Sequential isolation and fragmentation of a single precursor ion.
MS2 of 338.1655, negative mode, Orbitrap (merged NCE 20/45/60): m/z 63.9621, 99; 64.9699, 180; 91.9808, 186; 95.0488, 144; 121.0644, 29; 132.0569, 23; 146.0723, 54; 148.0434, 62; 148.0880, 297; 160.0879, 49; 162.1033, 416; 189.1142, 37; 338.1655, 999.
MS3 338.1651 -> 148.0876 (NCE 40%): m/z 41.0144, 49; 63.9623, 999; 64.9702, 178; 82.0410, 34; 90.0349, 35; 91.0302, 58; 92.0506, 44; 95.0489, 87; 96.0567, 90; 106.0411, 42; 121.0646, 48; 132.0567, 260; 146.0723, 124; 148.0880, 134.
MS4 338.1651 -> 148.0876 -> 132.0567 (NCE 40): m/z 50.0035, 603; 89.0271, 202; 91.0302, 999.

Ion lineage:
C15H24N5O2S- -(C7H14N2O2S)-> C8H10N3- -(CH4)-> C7H6N3-
1. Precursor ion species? [M-H]-
2. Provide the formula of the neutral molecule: C15H25N5O2S
3. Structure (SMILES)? n1[nH]c(C)nc1C1CN(S(=O)(=O)N2CCCCC2)CC1C1CC1
